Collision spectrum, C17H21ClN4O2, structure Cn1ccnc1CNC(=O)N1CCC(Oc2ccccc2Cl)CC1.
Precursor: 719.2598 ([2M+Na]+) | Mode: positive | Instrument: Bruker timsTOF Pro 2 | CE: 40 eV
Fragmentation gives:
138.068,17%;160.049,8%;212.085,15%;371.125,100%
